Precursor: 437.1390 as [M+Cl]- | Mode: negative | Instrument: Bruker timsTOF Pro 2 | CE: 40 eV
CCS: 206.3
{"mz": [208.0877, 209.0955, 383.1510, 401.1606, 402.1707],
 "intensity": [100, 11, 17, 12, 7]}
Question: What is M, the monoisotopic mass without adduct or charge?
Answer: 402.1692
Question: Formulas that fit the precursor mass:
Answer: C23H22N4O3 (+1.0 ppm), C19H31Cl2F3O (-2.0 ppm), C13H20F6N8 (-4.8 ppm), C15H29ClF2N4O2S (+7.0 ppm), C17H35ClO4S2 (+7.6 ppm); 124 CHNOPSFCl formulas within 10 ppm
Question: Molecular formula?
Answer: C23H22N4O3
Question: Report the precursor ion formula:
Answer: C23H22ClN4O3-
Question: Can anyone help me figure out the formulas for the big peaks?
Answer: 402.1707 C23H22N4O3-, 401.1606 C23H21N4O3-, 383.1510 C23H19N4O2-, 208.0877 C13H10N3-
Question: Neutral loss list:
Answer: Cl (a chlorine radical) to 402.1707; ClH (hydrogen chloride) to 401.1606
Question: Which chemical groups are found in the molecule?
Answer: amide, imide, benzene ring, imidazole
Question: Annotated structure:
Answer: O=C(CN1C(=O)C2CCCCC2C1=O)Nc1ccccc1-c1nc2ccccc2[nH]1
